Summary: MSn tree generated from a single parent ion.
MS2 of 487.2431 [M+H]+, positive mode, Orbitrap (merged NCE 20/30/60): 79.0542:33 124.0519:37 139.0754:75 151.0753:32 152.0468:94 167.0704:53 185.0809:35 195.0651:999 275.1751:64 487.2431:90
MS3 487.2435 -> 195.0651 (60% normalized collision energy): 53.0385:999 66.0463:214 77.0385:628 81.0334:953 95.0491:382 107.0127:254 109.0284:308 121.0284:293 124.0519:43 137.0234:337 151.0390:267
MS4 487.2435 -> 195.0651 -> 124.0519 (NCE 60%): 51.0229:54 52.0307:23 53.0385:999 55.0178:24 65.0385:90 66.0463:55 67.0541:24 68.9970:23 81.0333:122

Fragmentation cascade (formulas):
C26H35N2O7+ -(C16H24N2O3)-> C10H11O4+ -(C3H3O2)-> C7H8O2+
Formula: C26H34N2O7
Smiles: COc1cc(CNC(=O)C2(C)CCN(C(=O)c3cc(OC)c(OC)c(OC)c3)CC2)cc(OC)c1
Name: N-[(3,5-DIMETHOXYPHENYL)METHYL]-4-METHYL-1-(3,4,5-TRIMETHOXYBENZOYL)PIPERIDINE-4-CARBOXAMIDE
